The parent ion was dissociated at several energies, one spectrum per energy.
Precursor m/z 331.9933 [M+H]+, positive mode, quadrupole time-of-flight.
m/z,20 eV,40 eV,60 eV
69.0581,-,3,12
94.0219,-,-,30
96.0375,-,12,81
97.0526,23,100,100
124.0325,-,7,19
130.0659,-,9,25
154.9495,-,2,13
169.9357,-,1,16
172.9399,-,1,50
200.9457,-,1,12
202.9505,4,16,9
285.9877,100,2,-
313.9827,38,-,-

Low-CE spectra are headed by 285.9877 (C11H10BrFNO2+); high-CE spectra are headed by 97.0526 (C5H7NO+).
fragments: 313.9827 C12H10BrFNO3+, 285.9877 C11H10BrFNO2+, 202.9505 C7H5BrFO+, 172.9399 C6H3BrF+, 169.9357 C6H3BrO+, 154.9495 C6H4Br+, 124.0325 C7H5FO+, 97.0526 C5H7NO+
formula: C12H11BrFNO4
smiles: O=C(COc1ccc(Br)cc1F)NC1(C(=O)O)CC1
name: 1-[2-(4-bromo-2-fluorophenoxy)acetamido]cyclopropane-1-carboxylic acid
